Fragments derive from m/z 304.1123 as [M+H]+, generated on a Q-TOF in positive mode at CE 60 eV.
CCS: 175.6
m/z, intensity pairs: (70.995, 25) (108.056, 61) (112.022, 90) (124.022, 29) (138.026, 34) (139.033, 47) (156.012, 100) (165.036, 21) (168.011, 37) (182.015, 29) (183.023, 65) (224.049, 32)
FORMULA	C15H17N3O2S
SMILES	Cc1nc(-c2cnn(C)c2)sc1C(=O)OC1(C2CC2)CC1
